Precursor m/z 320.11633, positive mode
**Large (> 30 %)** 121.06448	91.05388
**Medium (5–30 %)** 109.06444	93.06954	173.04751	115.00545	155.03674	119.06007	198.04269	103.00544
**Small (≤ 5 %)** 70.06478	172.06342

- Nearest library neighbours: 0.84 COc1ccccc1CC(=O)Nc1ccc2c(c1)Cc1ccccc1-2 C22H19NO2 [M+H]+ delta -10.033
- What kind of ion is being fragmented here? [M+H]+
- Candidate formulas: C16H18ClN3O2 (+0.9 ppm), C11H23F2NO3S2 (+1.0 ppm), C9H18ClN9S (-1.2 ppm), C15H18N3O3P (+1.5 ppm), C8H16F3N5O5 (-4.1 ppm); 25 CHNOPSFCl formulas within 5 ppm
- Formula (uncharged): C16H18ClN3O2
- Note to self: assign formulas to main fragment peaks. 121.06448 C8H9O+; 109.06444 C7H9O+; 91.05388 C7H7+
- Diagnostic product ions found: 91.05388 = benzyl/tropylium
- Anyone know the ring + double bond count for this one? 9
- Report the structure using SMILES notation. COc1ccccc1CC(=O)N1CC(Cn2cc(Cl)cn2)C1
- Instrument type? Orbitrap ID-X
- Which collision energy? NCE 60
